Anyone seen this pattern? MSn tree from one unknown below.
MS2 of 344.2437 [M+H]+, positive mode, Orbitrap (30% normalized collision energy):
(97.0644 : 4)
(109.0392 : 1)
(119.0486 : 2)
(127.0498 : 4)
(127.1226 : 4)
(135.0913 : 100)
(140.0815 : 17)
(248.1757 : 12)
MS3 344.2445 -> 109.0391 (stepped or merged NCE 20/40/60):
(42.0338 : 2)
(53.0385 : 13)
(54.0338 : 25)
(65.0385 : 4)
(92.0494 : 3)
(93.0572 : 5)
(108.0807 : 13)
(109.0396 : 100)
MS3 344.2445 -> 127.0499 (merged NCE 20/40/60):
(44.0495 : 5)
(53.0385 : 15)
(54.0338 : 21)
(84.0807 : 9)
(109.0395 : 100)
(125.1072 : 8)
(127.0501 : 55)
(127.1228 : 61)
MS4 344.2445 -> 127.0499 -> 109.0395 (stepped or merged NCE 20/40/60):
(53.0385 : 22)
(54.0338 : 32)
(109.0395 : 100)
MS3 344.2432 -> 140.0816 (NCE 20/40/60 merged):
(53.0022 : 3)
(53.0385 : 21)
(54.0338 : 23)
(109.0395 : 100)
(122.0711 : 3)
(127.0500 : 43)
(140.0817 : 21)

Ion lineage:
C19H30N5O+ -(C14H25N3)-> C5H5N2O+
C19H30N5O+ -(C13H20N2)-> C6H10N3O+
Formula: C19H29N5O
Smiles: CCC(CC)n1nc(C)cc1C(=O)N(C)C1CCCc2c1cnn2C
